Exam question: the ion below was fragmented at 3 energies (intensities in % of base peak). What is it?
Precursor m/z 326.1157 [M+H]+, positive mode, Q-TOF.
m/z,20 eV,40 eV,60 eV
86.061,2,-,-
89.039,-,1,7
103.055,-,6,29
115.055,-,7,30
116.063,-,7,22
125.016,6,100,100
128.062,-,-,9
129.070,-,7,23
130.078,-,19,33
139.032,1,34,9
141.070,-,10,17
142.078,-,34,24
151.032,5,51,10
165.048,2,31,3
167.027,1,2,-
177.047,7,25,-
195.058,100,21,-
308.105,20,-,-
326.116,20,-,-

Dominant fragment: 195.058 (C11H12ClO+) at low energy, 125.016 (C7H6Cl+) at high energy.
{"formula": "C16H20ClNO4", "smiles": "CC(CNC(=O)C1(c2ccccc2Cl)CCOCC1)C(=O)O"}
